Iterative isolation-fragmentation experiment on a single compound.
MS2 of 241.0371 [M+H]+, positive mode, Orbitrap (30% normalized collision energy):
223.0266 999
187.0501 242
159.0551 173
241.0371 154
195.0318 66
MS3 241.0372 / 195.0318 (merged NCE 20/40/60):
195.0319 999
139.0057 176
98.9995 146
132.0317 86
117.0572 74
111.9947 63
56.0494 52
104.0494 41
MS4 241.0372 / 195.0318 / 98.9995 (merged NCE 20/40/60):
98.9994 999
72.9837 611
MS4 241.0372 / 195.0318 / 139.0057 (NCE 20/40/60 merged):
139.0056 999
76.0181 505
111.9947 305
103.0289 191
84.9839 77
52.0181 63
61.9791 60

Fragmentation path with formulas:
C10H10ClN2O3+, minus CH2O2 gives C9H8ClN2O+, minus C3H4O gives C6H4ClN2+
Assigned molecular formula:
C10H9ClN2O3
Resolved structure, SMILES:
N1(c2cc(C(=O)O)ccc2Cl)CCNC1=O
